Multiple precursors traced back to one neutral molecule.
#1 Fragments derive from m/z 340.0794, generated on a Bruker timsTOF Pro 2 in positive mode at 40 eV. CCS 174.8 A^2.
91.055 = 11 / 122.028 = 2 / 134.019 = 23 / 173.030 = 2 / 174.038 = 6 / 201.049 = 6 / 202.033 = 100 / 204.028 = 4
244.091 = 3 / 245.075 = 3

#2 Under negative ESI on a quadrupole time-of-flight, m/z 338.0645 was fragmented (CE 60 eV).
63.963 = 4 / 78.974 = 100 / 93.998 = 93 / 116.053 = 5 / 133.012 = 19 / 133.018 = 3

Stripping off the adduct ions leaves 339.0721 from 340.0794 as [M+H]+; 339.0718 from 338.0645 as [M-H]-.
formula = C14H17N3O3S2
fragments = from the [M+H]+ precursor, 202.033 C11H8NOS+; 201.049 C11H9N2S+; 174.038 C10H8NS+; 91.055 C7H7+
smiles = c1(C(=O)NCCNS(C)(=O)=O)csc(Cc2ccccc2)n1
